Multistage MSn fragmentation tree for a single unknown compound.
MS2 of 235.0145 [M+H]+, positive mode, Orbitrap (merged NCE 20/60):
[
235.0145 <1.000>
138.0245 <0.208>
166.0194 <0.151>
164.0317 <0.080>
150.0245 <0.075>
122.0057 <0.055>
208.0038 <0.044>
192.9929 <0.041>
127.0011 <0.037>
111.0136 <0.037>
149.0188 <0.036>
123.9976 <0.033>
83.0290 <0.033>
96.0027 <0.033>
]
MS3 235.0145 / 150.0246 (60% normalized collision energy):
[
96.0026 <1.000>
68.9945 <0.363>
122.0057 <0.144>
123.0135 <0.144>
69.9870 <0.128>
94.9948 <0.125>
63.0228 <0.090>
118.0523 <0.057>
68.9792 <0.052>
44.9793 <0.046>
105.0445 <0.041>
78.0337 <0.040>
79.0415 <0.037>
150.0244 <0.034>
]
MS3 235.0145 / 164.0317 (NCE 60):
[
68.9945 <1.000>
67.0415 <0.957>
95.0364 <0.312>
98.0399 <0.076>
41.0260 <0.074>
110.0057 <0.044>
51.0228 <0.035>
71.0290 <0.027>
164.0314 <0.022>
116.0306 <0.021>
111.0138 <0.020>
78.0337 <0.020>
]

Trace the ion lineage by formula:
C8H6F3N2OS+, minus CF3O gives C7H6N2S+
Molecular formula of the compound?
C8H5F3N2OS
Chemical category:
Organoheterocyclic compounds > Benzothiazoles
Library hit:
riluzole
Suggested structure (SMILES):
Nc1nc2ccc(OC(F)(F)F)cc2s1
